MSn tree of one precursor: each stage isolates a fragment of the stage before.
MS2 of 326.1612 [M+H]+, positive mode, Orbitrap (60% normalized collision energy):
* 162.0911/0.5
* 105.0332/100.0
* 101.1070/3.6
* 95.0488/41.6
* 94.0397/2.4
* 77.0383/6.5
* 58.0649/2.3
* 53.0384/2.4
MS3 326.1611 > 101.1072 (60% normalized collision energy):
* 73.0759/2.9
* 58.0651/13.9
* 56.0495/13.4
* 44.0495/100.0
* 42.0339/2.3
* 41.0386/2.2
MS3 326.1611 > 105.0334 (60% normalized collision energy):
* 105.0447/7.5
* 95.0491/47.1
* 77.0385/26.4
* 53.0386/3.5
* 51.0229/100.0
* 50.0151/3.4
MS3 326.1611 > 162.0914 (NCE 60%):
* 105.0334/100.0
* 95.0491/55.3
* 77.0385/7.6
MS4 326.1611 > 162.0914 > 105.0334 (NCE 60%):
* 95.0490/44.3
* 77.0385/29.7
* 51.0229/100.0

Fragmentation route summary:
C17H20N5O2+ -(C12H7N3O2)-> C5H13N2+
C17H20N5O2+ -(C10H15N5O)-> C7H5O+
C17H20N5O2+ -(C7H8N4O)-> C10H12NO+ -(C3H7N)-> C7H5O+
1. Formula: C17H19N5O2
2. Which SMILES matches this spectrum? Nc1nccnc1C(=O)N1CCCN(C(=O)c2ccccc2)CC1
